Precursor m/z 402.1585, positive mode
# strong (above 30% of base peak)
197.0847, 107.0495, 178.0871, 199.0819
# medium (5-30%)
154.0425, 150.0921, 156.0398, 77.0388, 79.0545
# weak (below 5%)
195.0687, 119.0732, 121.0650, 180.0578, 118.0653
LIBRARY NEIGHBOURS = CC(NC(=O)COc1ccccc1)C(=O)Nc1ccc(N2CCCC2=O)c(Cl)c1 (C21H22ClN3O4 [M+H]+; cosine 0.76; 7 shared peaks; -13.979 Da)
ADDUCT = [M+H]+
NEUTRAL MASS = 401.1506
CANDIDATE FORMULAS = C21H24ClN3O3 (+1.5 ppm), C15H25F2NO9 (+3.7 ppm), C14H20F5N5O3 (+6.5 ppm), C17H25F5NO2P (-7.7 ppm); 120 CHNOPSFCl formulas within 10 ppm
FORMULA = C21H24ClN3O3
FRAGMENTS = 197.0847 C10H14ClN2+; 178.0871 C10H12NO2+; 107.0495 C7H7O+
DIAGNOSTIC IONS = 77.0388 = phenyl
RDBE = 11
GROUPS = amide, aniline nitrogen, benzene ring, piperazine, aryl chloride
SMILES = CC(NC(=O)COc1ccccc1)C(=O)N1CCN(c2cccc(Cl)c2)CC1
INSTRUMENT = Bruker timsTOF Pro 2
COLLISION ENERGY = 40 eV
CCS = 196.7
